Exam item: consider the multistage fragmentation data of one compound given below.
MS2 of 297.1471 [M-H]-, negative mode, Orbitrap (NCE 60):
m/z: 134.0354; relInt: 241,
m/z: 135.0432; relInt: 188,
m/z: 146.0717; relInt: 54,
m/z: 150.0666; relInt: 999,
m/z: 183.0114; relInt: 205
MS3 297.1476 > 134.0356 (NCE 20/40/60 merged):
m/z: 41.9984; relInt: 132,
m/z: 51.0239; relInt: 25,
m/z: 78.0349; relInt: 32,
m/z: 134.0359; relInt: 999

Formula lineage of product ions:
C15H17N6O- -(C9H13N3)-> C6H4N3O-
- Which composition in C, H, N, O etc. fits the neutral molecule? C15H18N6O
- Identify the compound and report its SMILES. Cc1nn(C)c2ncc(C(=O)Nc3cc(C(C)C)[nH]n3)cc12
